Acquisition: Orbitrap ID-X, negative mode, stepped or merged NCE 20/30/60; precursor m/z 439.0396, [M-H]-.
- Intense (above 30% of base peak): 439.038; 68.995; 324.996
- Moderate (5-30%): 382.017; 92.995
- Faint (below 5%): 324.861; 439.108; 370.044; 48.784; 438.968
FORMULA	C16H11ClF6N4O2
SMILES	Cn1c2c(c(=O)n(C)c1=O)C(C(F)(F)F)(C(F)(F)F)N=C(c1ccc(Cl)cc1)N2
